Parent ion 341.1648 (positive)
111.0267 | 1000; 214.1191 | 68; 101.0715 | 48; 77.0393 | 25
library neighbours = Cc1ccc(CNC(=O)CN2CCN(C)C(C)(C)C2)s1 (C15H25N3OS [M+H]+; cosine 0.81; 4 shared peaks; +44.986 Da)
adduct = [M+H]+
formula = C15H24N4O3S
fragments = 214.1191 C9H16N3O3+, 111.0267 C6H7S+, 101.0715 C4H9N2O+
smiles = Cc1ccsc1CNC(=O)N1CCOC(CN(C)CC(N)=O)C1
name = 2-{[(carbamoylmethyl)(methyl)amino]methyl}-N-[(3-methylthiophen-2-yl)methyl]morpholine-4-carboxamide
instrument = Bruker timsTOF Pro 2
collision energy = 40 eV
ccs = 173.8
